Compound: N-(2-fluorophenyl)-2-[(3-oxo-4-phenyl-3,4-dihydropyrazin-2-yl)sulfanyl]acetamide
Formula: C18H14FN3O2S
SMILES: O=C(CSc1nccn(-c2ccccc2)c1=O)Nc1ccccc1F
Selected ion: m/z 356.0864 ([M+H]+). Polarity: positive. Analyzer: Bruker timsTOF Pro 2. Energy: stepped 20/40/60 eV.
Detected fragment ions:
77.039 | 0.03 C6H5+; 103.054 | 0.10; 104.050 | 0.06 C7H6N+; 116.050 | 0.05 C8H6N+; 117.057 | 0.04 C8H7N+; 118.065 | 0.02 C8H8N+; 130.066 | 0.21; 145.076 | 0.10 C9H9N2+; 155.061 | 0.08 C10H7N2+; 156.069 | 0.22; 157.077 | 0.50; 189.049 | 0.09; 217.044 | 1.00; 219.041 | 0.08; 245.039 | 0.90 C12H9N2O2S+; 247.035 | 0.06
Ion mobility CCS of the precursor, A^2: 185.2
